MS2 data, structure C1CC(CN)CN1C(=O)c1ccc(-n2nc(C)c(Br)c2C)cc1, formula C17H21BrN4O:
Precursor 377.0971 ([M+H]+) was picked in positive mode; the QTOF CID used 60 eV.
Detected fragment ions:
128.050	245	C9H6N+
129.058	723	C9H7N+
155.061	283	C10H7N2+
169.077	999	C11H9N2+
170.084	698	C11H10N2+
207.976	628
249.003	380	C11H10BrN2+
276.998	394	C12H10BrN2O+
